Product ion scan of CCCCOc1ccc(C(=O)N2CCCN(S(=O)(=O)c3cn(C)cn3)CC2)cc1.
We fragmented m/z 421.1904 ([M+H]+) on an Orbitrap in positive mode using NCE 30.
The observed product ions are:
- big peaks (>30%): 177.0909 [C11H13O2+]
- mid-size peaks (5-30%): 121.0280 [C7H5O2+] 112.0753 [C6H10NO+]
- small peaks (<5%): 135.0437 [C8H7O2+]
